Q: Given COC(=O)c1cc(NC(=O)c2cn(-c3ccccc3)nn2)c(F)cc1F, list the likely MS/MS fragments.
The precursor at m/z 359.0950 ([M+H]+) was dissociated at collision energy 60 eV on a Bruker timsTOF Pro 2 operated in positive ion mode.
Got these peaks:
# Peak m/z,Height,assignment
89.039,100.0,
116.050,87.1,
117.057,77.5,
77.039,55.8,C6H5+
168.026,26.7,C8H4F2NO+
104.049,26.0,
144.045,21.5,
91.054,20.7,
180.026,20.7,
140.031,15.8,C7H4F2N+
152.031,15.7,
223.066,12.0,
CCS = 180.6
